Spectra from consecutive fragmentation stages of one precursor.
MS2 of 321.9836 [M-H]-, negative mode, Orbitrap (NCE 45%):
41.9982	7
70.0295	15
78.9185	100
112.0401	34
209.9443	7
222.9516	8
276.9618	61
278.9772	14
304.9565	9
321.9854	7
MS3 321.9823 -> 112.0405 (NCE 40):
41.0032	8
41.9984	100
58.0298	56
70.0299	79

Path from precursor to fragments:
C12H9BrN3O3- -(C7H3BrN2O)-> C5H6NO2-
{"formula": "C12H10BrN3O3", "smiles": "O=C1CCC(N2Cc3cc(Br)cnc3C2=O)C(=O)N1"}
